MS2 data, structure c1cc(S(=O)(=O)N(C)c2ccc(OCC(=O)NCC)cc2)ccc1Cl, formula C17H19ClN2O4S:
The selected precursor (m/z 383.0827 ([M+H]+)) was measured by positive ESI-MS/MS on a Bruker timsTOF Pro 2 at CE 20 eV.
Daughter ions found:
abundant (> 30 %): 207.113
less abundant (5–30 %): 86.060 122.060 296.014 297.021 383.083
CCS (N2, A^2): 199.4
